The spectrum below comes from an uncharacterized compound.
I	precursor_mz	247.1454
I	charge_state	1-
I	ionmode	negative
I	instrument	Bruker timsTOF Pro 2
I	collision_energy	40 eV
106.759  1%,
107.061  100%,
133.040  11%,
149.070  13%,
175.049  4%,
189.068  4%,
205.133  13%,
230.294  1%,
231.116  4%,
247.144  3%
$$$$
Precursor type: [M-H]-
Which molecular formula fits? C14H20N2O2
Which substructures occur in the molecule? amide, benzene ring
Proposed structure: CC(=O)Nc1cccc(NC(=O)CCC(C)C)c1
